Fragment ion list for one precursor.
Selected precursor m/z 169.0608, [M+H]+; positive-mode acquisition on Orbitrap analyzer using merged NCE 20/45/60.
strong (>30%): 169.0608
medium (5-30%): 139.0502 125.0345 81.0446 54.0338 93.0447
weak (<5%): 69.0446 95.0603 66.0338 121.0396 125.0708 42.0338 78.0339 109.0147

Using [M+H]+, the arithmetic 169.0608 - 1.0073 gives 168.0535 Da for M.
Only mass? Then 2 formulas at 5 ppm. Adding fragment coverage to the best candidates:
C7H8N2O3 +0.2 ppm, 99%
C5H10F2N2S +1.5 ppm, 21%
C5H10F2N2S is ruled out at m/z 139.0502, a fragment that C7H8N2O3 explains as C6H7N2O2+.
C7H8N2O3 explains the most fragment signal, so it is taken as the formula (+0.2 ppm, 5 rings plus double bonds).
Consistent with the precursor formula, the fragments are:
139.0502 C6H7N2O2+, loss of formaldehyde (CH2O)
125.0345 C5H5N2O2+, loss of C2H4O
121.0396 C6H5N2O+, loss of CH4O2
95.0603 C5H7N2+, loss of C2H2O3
93.0447 C5H5N2+, loss of C2H4O3
81.0446 C4H5N2+, loss of C3H4O3
69.0446 C3H5N2+, loss of C4H4O3
For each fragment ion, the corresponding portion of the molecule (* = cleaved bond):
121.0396 *c1cnc2n1CCOC2
Structure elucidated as O=C(O)c1cnc2n1CCOC2; its formula is C7H8N2O3.
